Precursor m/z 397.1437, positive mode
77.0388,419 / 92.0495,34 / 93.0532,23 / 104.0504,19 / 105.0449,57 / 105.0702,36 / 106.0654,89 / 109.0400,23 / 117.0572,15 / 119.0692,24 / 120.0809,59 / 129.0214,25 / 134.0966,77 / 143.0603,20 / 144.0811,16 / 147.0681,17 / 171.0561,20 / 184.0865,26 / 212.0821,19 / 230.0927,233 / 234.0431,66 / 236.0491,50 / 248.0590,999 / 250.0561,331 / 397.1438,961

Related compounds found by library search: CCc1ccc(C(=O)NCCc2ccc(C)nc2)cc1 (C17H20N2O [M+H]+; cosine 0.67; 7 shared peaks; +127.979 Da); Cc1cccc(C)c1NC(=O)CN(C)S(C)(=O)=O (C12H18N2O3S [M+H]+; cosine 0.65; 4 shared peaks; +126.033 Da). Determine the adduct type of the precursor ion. [M+H]+. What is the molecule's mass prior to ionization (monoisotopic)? 396.1353. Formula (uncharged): C21H21ClN4O2. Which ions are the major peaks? 248.0590 C12H11ClN3O+, 234.0431 C11H9ClN3O+, 134.0966 C9H12N+, 106.0654 C7H8N+, 77.0388 C6H5+. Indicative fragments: 77.0388 = phenyl. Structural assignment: Cc1cccc(C)c1NC(=O)CN(C)c1cnn(-c2ccccc2)c(=O)c1Cl. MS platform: Bruker timsTOF Pro 2. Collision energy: 20/40/60 eV combined. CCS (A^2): 194.8.
